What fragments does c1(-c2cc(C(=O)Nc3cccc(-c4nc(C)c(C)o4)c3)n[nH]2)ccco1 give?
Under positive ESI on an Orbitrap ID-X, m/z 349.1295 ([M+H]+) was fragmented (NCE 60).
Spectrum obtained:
51.0230 9
65.0386 2
68.0257 3
77.0386 16
78.0338 3
95.0492 25
105.0336 41
105.0447 18
106.0288 27
118.0289 2
119.0605 5
120.0445 6
133.0398 6
146.0840 6
151.0503 4
161.0348 7
179.0454 100
189.1025 37
